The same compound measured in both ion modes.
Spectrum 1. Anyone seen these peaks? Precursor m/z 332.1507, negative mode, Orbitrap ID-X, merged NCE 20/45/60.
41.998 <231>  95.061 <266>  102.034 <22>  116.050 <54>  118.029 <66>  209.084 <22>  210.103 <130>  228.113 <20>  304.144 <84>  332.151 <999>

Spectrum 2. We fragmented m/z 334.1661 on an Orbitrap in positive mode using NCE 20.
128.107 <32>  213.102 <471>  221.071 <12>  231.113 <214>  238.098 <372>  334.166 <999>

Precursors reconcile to 333.1580 from 332.1507 as [M-H]-; 333.1588 from 334.1661 as [M+H]+.
1. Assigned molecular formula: C19H19N5O
2. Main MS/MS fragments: from the [M-H]- precursor, 210.103 C13H12N3-, 118.029 C7H4NO-, 116.050 C8H6N-, 95.061 C5H7N2-, 41.998 CNO-
3. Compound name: 3-[(3,5-dimethyl-1H-pyrazol-1-yl)methyl]-N'-(3-pyridinylmethylene)benzohydrazide
4. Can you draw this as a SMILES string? Cc1cc(C)n(Cc2cccc(C(=O)NN=Cc3cccnc3)c2)n1
